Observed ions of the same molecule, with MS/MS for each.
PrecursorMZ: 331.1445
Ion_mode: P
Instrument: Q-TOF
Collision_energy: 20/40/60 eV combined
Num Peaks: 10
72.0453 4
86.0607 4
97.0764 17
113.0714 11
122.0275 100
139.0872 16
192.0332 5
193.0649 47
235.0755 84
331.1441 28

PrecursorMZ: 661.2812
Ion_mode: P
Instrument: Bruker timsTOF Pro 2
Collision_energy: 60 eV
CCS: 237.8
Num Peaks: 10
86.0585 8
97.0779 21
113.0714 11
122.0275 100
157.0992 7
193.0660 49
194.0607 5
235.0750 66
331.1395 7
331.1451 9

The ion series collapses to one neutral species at 330.1372 from 331.1445 as [M+H]+, 330.1370 from 661.2812 as [2M+H]+.
Formula: C13H22N4O4S
Fragments: from the [2M+H]+ precursor, 122.0275 C3H8NO2S+, 113.0714 C5H9N2O+, 97.0779 C5H9N2+, 86.0585 C4H8NO+
Smiles: Cc1n[nH]c(C)c1C1COCCN1C(=O)CN(C)S(C)(=O)=O
